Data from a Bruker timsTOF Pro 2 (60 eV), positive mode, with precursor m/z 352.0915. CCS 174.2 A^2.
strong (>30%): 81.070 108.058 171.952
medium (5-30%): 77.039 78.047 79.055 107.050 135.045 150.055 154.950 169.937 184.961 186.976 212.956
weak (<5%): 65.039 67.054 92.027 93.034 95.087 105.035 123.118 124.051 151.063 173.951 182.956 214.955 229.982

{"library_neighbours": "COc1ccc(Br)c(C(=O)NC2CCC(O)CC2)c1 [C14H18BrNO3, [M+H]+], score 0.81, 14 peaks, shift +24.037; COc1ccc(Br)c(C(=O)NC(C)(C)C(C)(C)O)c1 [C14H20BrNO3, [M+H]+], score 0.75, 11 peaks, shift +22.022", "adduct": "[M+H]+", "formula": "C17H22BrNO2", "fragments": "171.952 C6H5BrO+; 108.058 C7H8O+; 81.070 C6H9+", "diagnostic_ions": "135.045 = methylenedioxybenzyl or methoxybenzoyl", "smiles": "COc1ccc(Br)c(C(=O)NC(C)C2CC3CCC2C3)c1", "name": "N-(1-{bicyclo[2.2.1]heptan-2-yl}ethyl)-2-bromo-5-methoxybenzamide"}
